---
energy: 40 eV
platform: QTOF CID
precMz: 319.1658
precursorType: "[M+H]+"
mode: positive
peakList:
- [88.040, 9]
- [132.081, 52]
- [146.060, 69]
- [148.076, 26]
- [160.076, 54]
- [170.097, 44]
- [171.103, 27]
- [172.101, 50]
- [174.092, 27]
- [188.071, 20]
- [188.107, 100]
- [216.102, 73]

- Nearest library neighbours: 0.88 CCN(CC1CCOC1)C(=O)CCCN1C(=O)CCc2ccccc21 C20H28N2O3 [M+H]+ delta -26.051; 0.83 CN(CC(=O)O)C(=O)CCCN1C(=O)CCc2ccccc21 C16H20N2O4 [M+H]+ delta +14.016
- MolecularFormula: C17H22N2O4
- Give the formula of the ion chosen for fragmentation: C17H23N2O4+
- Exercise: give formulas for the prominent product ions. 216.102 C13H14NO2+; 188.107 C12H14NO+; 146.060 C9H8NO+
- Any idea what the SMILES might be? CN(CCC(=O)O)C(=O)CCCN1C(=O)CCc2ccccc21
